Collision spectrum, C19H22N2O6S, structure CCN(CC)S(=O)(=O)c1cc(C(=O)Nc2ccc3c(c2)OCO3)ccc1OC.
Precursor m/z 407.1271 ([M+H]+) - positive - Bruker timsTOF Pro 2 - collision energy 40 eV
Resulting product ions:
270.0785 100 C12H16NO4S+
199.0064 69 C8H7O4S+
135.0445 32 C8H7O2+
151.0396 30
269.0685 25
212.0381 18 C9H10NO3S+
133.0291 17 C8H5O2+
105.0335 14 C7H5O+
137.0236 11
240.0656 10 C14H10NO3+
107.0493 9 C7H7O+
168.9960 8 C7H5O3S+
